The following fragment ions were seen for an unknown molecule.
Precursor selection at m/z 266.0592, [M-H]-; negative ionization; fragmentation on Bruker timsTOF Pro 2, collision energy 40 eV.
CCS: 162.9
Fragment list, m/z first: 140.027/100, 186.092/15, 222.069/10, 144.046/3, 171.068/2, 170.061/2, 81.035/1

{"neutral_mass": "267.0662", "fragments": "222.069 C12H13ClNO-, 186.092 C12H12NO-, 140.027 C7H7ClN-", "formula": "C13H14ClNO3", "smiles": "c1(C)ccc(NC(=O)C2(C(=O)O)CC2C)cc1Cl", "name": "rac-(1R,2S)-1-[(3-chloro-4-methylphenyl)carbamoyl]-2-methylcyclopropane-1-carboxylic acid"}
